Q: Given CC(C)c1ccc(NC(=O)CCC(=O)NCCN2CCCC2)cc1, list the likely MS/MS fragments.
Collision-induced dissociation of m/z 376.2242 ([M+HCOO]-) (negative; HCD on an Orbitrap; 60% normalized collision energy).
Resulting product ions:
msms <- data.frame(mass = c(44.9976, 98.0241, 134.0967, 167.1180, 195.1128),
  int = c(39, 4, 100, 25, 38),
  assignment = c(NA, "C4H4NO2-", "C9H12N-", "C9H15N2O-", "C10H15N2O2-"))
